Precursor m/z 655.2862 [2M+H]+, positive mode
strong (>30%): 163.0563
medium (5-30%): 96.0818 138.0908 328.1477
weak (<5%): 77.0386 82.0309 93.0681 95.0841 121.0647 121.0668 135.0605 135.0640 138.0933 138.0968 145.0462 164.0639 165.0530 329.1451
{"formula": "C18H18FN3O2", "fragments": "138.0908 C8H12NO+, 93.0681 C7H9+", "smiles": "C#CCCC1(CCC(=O)NC(C)c2cc3cc(F)ccc3o2)N=N1", "instrument": "Bruker timsTOF Pro 2", "collision_energy": "stepped 20/40/60 eV", "ccs": "251.2"}
